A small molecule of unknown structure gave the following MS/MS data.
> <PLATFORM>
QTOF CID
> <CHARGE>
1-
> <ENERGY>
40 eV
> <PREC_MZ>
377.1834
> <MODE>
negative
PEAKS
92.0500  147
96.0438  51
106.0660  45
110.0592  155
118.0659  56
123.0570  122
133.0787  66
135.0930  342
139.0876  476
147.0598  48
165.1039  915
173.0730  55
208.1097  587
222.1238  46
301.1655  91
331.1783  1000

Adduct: [M+HCOO]-
Formula: C17H24N4O3
Smiles: Cc1noc(C)c1CCNC(=O)C1CCCOC1c1cnn(C)c1
